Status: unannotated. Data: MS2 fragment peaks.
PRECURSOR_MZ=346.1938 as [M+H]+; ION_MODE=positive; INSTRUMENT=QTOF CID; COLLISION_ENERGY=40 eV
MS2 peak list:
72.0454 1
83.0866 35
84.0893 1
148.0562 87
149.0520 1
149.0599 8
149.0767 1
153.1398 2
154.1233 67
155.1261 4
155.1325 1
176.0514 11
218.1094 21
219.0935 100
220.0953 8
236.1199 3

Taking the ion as [M+H]+, the neutral mass is 346.1938 - 1.0073 = 345.1865 Da.
Searched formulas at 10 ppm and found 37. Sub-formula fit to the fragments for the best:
C12H24FN9S +1.7 ppm, 86%
C11H23N9O4 -2.3 ppm, 71%
C19H24FN3O2 +3.7 ppm, 96%
C14H27N5O3S +8.9 ppm, 93%
Final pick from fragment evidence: C19H24FN3O2, at +3.7 ppm, RDBE 9.
Identify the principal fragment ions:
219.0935 C12H12FN2O+, loss of C7H13NO
218.1094 C12H13FN3+, loss of C7H12O2
176.0514 C10H7FNO+, loss of C9H18N2O
154.1233 C9H16NO+, loss of C10H9FN2O
148.0562 C9H7FN+, loss of C10H18N2O2
83.0866 C6H11+, loss of C13H14FN3O2
Candidate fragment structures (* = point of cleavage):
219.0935 *CCNC(=O)Cc1c[nH]c2cc(F)ccc12
176.0514 *C(=O)Cc1c[nH]c2cc(F)ccc12
154.1233 *CCNC(=O)C1CCCCC1
148.0562 *Cc1c[nH]c2cc(F)ccc12
Compound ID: N-[2-(cyclohexylformamido)ethyl]-2-(6-fluoro-1H-indol-3-yl)acetamide; molecular formula C19H24FN3O2; SMILES O=C(Cc1c[nH]c2cc(F)ccc12)NCCNC(=O)C1CCCCC1
